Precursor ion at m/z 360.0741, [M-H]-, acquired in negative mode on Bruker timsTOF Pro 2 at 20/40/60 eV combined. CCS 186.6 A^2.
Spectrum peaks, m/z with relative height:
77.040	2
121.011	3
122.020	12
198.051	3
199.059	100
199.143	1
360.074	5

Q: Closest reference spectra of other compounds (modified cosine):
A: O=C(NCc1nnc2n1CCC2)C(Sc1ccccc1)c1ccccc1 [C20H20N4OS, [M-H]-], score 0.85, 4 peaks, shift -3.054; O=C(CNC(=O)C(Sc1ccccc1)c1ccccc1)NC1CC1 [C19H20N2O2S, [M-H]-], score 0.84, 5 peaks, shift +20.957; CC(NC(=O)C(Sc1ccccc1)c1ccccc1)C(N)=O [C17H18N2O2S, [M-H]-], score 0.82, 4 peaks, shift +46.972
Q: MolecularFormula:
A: C18H19NO3S2
Q: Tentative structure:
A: O=C(NC1CCS(=O)(=O)C1)C(Sc1ccccc1)c1ccccc1
